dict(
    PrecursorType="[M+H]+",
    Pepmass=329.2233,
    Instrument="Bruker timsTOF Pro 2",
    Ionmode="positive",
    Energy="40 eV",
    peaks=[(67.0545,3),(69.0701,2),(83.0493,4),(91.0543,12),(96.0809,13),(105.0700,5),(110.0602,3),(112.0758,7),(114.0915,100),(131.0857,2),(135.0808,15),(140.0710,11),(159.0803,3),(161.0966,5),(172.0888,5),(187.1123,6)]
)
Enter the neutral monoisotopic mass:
328.2151
Which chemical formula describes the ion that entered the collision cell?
C20H29N2O2+
Exercise: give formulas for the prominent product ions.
187.1123 C13H15O+; 172.0888 C12H12O+; 140.0710 C7H10NO2+; 114.0915 C6H12NO+; 112.0758 C6H10NO+; 105.0700 C8H9+; 96.0809 C6H10N+; 91.0543 C7H7+
Looking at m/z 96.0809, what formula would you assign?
C6H10N+
Neutral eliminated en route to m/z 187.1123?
C7H14N2O
Hallmark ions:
91.0543 = benzyl/tropylium
Formula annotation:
C20H28N2O2
Degrees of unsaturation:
8
Substructures:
urea, benzene ring, pyrrolidine
Enter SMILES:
O1CC2CN(C(=O)NCC3CCCCC3c3ccccc3)CC2C1
